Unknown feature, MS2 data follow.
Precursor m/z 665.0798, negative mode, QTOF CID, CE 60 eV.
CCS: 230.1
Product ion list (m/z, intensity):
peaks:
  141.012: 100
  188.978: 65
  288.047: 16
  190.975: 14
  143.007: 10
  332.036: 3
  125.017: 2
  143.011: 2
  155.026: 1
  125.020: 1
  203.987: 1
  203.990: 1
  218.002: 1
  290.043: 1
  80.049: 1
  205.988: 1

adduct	[2M-H]-
formula	C13H16ClNO5S
smiles	Cc1c(Cl)cc(S(=O)(=O)N2CCCC(O)C2)cc1C(=O)O
